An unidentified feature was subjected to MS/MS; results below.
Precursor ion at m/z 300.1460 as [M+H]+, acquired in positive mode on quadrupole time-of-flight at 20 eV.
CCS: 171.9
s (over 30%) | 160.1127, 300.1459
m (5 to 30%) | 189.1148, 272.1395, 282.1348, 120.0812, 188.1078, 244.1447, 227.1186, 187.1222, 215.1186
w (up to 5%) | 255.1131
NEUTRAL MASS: 299.1382
NEUTRAL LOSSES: H2O (water) to 282.1348
FORMULA: C15H17N5O2
RDBE: 10
SMILES: Cc1ccc(N2CCCC(NC(=O)c3c[nH]nn3)C2=O)cc1
